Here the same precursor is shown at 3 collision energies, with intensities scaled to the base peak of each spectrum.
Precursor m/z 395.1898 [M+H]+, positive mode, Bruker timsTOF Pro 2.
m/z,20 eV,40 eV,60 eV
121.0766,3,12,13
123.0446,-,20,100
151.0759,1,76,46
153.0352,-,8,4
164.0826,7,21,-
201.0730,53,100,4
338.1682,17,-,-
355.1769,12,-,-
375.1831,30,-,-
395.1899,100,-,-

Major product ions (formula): 375.1831 C19H24FN4O3+; 355.1769 C19H23N4O3+; 201.0730 C10H11F2O2+; 151.0759 C9H11O2+; 121.0766 C7H9N2+. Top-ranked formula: C19H24F2N4O3. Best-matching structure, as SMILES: CCOc1cc(CN(C)C(=O)NC2CCc3[nH]ncc3C2)ccc1OC(F)F.
